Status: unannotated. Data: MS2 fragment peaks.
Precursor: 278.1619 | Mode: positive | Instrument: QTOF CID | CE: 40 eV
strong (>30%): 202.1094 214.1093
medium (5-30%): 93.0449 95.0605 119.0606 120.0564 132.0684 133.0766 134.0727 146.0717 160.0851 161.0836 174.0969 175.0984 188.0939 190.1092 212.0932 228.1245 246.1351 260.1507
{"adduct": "[M+H]+", "neutral_mass": "277.1539", "neutral_losses": "CH4O (methanol) to 246.1351", "formula": "C13H19N5O2", "rdbe": "7", "smiles": "COCC(O)CN(C)c1ccc(-n2ccc(C)n2)nn1"}
